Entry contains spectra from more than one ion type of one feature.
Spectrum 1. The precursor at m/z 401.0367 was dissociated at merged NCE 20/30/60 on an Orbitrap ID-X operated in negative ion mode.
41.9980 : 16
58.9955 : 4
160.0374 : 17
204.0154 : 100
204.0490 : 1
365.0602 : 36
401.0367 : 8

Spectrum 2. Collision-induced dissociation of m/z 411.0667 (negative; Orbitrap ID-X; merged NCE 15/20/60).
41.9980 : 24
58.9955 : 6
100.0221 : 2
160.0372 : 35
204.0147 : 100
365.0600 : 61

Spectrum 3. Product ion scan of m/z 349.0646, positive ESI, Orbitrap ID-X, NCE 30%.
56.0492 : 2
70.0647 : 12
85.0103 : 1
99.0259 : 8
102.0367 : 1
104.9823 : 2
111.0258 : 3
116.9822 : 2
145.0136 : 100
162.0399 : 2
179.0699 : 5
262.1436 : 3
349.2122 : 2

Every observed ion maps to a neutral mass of 366.0673 from 401.0367 as [M+Cl]-, 366.0685 from 411.0667 as [M+HCOO]-, 366.0679 from 349.0646 as [M+H-H2O]+.
{"formula": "C14H17F3N2O2S2", "fragments": "from the [M+H-H2O]+ precursor, 145.0136 C6H9S2+; 111.0258 C6H7S+; 99.0259 C5H7S+; 70.0647 C4H8N+", "smiles": "O=C(NCC1(O)CSCCSC1)Nc1ccc(C(F)(F)F)cc1"}
